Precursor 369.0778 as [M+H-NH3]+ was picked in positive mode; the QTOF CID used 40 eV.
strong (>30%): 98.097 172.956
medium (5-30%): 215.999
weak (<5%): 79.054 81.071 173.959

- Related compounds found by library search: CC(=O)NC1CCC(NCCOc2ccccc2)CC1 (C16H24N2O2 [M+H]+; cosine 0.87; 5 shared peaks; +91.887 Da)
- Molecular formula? C17H21Cl2N3O3
- Peak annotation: 215.999 C9H8Cl2NO+, 172.956 C7H3Cl2O+, 98.097 C6H12N+, 79.054 C6H7+
- Structure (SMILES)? CC(NC(=O)c1cccc(Cl)c1Cl)C(=O)NC1(C(N)=O)CCCCC1
